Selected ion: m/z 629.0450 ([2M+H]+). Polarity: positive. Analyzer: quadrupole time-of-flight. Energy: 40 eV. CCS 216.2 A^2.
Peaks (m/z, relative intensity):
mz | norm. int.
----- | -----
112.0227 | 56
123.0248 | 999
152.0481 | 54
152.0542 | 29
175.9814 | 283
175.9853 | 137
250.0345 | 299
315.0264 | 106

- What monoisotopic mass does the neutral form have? 314.0195
- Predicted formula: C12H11FN2O3S2
- double_bond_equivalents: 8
- Functional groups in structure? amide; sulfonamide; benzene ring; thiophene; aryl fluoride
- Proposed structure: NS(=O)(=O)c1ccc(CNC(=O)c2ccc(F)cc2)s1
